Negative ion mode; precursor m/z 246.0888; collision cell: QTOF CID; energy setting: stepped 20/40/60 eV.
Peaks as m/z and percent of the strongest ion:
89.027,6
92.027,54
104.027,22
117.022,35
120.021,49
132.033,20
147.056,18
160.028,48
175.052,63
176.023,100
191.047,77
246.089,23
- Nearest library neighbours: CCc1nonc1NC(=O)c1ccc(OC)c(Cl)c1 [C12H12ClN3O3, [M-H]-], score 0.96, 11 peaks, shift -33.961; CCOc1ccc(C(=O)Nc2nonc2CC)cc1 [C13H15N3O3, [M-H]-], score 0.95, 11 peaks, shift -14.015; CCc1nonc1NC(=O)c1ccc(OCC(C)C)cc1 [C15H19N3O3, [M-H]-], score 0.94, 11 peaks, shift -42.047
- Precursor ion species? [M-H]-
- Suggest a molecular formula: C12H13N3O3
- Major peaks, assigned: 120.021 C5H2N3O-; 117.022 C7H3NO-; 92.027 C4H2N3-; 89.027 C6H3N-
- Annotated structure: CCc1nonc1NC(=O)c1ccc(OC)cc1
